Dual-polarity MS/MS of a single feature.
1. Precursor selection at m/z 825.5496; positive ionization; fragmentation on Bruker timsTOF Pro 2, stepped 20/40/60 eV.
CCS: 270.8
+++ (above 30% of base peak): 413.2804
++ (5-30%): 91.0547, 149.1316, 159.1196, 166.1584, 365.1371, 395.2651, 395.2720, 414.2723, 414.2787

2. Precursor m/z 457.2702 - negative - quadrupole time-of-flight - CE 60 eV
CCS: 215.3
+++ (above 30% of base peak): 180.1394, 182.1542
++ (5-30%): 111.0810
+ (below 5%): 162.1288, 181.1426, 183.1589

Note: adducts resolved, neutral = 412.2712 from 825.5496 as [2M+H]+, 412.2720 from 457.2702 as [M+HCOO]-.
- Based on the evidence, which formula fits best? C25H36N2O3
- Peak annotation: from the [2M+H]+ precursor, 413.2804 C25H37N2O3+; 166.1584 C11H20N+; 149.1316 C11H17+; 91.0547 C7H7+
- Elucidated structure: CC1CCC(O)C(C2CCCN2C(=O)C(=O)NC2CCCC(c3ccccc3)C2)C1
